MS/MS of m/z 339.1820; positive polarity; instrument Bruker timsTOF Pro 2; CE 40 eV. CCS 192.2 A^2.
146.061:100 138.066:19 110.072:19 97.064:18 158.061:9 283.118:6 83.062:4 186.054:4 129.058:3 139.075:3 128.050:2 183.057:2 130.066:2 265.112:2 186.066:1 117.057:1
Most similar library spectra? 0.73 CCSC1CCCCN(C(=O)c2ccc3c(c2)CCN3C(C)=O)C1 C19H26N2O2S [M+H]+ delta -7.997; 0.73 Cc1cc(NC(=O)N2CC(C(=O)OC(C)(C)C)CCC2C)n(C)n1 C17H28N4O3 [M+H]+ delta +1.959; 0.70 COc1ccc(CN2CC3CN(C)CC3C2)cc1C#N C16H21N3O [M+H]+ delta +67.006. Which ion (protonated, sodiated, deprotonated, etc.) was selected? [M+H]+. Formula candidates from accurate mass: C19H22N4O2 (+1.3 ppm), C18H27ClN2O2 (-4.1 ppm), C16H32ClO3P (-9.0 ppm), C17H32Cl2O2 (-9.5 ppm), C7H19F5N10 (+9.7 ppm); 39 CHNOPSFCl formulas within 10 ppm. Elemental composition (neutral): C19H22N4O2. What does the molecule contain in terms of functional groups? amide; benzene ring; pyridine; pyrazole. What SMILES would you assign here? n1c(C)cc(NC(=O)COc2ccc3ncccc3c2)n1C(C)(C)C.
